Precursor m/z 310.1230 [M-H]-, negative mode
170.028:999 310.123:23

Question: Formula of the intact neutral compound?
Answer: C14H21N3O3S
Question: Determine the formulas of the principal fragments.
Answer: 170.028 C7H8NO2S-
Question: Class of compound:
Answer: Benzenoids > Benzene and substituted derivatives > Benzenesulfonamides
Question: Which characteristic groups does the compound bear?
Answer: sulfonamide; urea; benzene ring
Question: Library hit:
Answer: tolazamide
Question: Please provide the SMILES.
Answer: Cc1ccc(S(=O)(=O)NC(=O)NN2CCCCCC2)cc1
Question: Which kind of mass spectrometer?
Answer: Orbitrap ID-X
Question: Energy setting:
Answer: NCE 30%
